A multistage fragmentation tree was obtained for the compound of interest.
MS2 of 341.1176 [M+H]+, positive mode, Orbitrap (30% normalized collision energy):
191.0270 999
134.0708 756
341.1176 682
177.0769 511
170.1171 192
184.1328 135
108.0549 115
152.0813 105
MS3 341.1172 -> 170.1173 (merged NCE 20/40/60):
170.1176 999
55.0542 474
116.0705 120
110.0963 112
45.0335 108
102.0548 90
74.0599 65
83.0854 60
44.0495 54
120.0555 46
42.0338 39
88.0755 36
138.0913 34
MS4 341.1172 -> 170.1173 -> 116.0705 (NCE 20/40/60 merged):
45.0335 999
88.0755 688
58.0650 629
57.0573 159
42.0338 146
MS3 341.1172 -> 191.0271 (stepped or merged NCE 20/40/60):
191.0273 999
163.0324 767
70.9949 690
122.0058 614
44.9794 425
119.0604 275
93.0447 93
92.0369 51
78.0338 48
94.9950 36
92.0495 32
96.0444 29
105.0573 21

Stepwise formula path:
C16H17N6OS+ -(C7H10N4)-> C9H7N2OS+
formula: C16H16N6OS
smiles: Cc1nc(-n2cccc2)sc1C(=O)N1CC(Nc2ncccn2)C1
